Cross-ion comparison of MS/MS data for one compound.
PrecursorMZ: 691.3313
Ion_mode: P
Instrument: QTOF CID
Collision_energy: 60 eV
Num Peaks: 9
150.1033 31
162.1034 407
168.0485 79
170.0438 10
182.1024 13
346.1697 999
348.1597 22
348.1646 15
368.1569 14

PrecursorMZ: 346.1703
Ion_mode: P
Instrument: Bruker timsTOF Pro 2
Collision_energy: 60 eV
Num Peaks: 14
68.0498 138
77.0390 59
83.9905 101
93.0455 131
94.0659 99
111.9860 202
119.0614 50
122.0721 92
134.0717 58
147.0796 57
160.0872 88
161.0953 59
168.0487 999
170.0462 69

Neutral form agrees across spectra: 345.1620 from 691.3313 as [2M+H]+, 345.1630 from 346.1703 as [M+H]+.
- what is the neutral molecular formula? C17H23N5OS
- Fragment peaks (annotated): from the [M+H]+ precursor, 168.0487 C8H10NOS+; 122.0721 C6H8N3+; 111.9860 C4H2NOS+; 93.0455 C5H5N2+; 83.9905 C3H2NS+
- Resolved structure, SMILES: C(NC(=O)c1csc(C(C)(C)C)n1)c1nnc(C2CC2)n1C1CC1
